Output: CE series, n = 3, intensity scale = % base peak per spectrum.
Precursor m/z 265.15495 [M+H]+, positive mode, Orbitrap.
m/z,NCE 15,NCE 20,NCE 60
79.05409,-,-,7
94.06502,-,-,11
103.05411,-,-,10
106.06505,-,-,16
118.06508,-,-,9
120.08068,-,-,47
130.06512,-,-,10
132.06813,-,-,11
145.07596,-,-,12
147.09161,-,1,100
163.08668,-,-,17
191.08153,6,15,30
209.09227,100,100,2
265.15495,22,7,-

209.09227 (C10H13N2O3+) is most intense at low collision energy but is overtaken by 147.09161 (C9H11N2+) at high collision energy.
{"fragments": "209.09227 C10H13N2O3+; 191.08153 C10H11N2O2+; 163.08668 C9H11N2O+; 147.09161 C9H11N2+; 145.07596 C9H9N2+; 132.06813 C8H8N2+; 120.08068 C8H10N+; 106.06505 C7H8N+", "formula": "C14H20N2O3", "smiles": "CC(C)(C)OC(=O)N1CCc2nc(CO)ccc2C1"}
